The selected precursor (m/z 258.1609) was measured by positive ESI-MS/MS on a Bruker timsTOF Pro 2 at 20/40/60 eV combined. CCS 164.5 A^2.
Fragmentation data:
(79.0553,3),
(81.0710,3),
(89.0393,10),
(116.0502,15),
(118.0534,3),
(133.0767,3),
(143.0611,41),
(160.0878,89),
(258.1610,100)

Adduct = [M+H]+
Formula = C15H19N3O
Rdbe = 8
Smiles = Cc1ccc2c(NC3CCC(O)CC3)ncnc2c1
